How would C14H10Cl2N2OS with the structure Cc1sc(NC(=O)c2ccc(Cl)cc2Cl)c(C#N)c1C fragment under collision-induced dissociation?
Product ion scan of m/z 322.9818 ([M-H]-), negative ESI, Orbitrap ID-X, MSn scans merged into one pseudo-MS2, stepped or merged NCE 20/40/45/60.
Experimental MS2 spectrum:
+++, > 30 %: 322.982
++, 5–30 %: 144.961,149.017
+, ≤ 5 %: 50.003,115.030
